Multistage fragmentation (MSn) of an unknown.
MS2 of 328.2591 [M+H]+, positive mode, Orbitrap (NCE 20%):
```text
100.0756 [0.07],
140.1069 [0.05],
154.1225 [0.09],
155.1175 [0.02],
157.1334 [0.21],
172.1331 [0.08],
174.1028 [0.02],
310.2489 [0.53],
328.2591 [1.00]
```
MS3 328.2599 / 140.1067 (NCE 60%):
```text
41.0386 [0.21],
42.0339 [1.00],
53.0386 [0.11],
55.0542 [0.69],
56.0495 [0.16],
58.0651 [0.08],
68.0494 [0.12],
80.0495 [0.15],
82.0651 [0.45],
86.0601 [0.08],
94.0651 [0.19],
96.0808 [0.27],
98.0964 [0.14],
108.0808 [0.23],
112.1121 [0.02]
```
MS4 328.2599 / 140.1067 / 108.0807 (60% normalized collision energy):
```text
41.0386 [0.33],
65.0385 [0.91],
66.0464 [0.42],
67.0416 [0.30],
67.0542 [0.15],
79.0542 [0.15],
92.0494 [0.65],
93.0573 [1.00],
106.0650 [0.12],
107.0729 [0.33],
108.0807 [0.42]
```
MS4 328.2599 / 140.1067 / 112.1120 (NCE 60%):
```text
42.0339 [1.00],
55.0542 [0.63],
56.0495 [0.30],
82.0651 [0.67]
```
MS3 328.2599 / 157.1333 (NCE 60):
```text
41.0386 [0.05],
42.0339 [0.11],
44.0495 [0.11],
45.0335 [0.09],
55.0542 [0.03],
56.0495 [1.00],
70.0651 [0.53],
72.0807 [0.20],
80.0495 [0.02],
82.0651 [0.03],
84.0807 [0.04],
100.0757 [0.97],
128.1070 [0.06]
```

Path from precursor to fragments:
C17H34N3O3+, minus C9H20N2O2 gives C8H14NO+, minus CH4O gives C7H10N+
C17H34N3O3+, minus C9H20N2O2 gives C8H14NO+, minus CO gives C7H14N+
C17H34N3O3+, minus C9H17NO2 gives C8H17N2O+
Formula:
C17H33N3O3
Annotation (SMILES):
C1CN(CC(C)(O)CNC(=O)C2CCN(C(C)C)CC2)CCO1
